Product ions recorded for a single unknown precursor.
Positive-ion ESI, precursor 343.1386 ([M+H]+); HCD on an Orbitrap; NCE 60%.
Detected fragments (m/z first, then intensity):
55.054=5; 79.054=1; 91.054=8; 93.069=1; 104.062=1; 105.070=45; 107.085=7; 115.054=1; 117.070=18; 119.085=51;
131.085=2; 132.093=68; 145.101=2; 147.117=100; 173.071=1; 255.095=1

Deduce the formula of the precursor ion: C18H20FN4S+. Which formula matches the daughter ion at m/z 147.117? C11H15+. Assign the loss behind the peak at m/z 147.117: C7H5FN4S. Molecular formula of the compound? C18H19FN4S. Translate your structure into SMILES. c1cccc(-n2nnnc2SCc2ccc(C(C)(C)C)cc2)c1F. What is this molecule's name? Tetrazole, 1-(2-fluorophenyl)-5-[4-(1,1-dimethylethyl)benzylthio]-.
